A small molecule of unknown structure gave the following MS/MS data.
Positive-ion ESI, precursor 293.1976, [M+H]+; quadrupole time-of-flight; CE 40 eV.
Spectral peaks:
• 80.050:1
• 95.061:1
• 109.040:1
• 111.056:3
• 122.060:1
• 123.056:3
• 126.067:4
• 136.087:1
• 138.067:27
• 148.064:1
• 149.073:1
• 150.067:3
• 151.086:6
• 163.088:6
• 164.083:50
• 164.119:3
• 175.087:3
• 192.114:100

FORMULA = C15H24N4O2
GROUPS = secondary amine; aniline nitrogen; piperidine
SMILES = C1CC(NC2CCCN(c3nccn(C)c3=O)C2)C(C)O1
